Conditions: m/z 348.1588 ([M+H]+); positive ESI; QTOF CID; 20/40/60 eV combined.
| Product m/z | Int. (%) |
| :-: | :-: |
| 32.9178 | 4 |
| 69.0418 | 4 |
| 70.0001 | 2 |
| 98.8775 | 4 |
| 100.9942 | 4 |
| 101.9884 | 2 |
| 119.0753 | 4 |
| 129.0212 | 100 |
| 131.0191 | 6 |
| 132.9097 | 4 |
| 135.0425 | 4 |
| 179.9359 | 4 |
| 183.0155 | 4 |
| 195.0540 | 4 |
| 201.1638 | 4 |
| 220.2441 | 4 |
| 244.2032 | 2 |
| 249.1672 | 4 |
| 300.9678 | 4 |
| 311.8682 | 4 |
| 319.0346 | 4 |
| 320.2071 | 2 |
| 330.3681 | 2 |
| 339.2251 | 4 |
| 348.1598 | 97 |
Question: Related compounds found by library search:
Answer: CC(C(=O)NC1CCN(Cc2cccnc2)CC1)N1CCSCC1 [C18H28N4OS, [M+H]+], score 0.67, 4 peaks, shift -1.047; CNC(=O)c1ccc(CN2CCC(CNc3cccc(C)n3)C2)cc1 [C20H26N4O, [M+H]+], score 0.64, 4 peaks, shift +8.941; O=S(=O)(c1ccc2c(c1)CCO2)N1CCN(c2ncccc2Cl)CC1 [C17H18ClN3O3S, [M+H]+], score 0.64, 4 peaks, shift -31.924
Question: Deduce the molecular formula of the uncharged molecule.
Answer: C17H22ClN5O
Question: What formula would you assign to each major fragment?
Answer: 129.0212 C5H6ClN2+
Question: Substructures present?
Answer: lactam; secondary amine; pyridine; pyrazole; aryl chloride
Question: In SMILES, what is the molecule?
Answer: C1C(=O)N(CC)C(c2cccnc2)C1CNCc1c(Cl)cnn1C
